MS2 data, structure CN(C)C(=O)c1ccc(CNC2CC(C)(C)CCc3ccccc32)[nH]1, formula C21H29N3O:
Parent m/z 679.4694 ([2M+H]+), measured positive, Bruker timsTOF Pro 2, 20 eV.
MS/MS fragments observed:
340.239: 1.00 | 151.087: 0.51 | 168.113: 0.12 | 190.159: 0.11 | 173.132: 0.08
